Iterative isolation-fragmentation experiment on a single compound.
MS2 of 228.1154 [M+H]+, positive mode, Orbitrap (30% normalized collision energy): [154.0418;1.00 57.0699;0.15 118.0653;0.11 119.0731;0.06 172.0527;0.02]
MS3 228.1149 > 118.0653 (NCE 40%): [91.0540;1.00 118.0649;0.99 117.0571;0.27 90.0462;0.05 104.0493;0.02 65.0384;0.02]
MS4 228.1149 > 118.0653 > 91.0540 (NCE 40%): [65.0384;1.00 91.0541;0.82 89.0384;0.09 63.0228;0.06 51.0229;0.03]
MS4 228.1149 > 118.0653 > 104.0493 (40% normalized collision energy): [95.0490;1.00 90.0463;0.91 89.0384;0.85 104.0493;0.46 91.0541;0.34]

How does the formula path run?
C12H19ClNO+ -(C4H11ClO)-> C8H8N+ -(CHN)-> C7H7+
C12H19ClNO+ -(C4H11ClO)-> C8H8N+ -(CH2)-> C7H6N+
Which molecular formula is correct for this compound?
C12H18ClNO
State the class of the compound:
Benzene and substituted derivatives / Halobenzenes
Elucidated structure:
CC(C)(C)NCC(O)c1ccccc1Cl
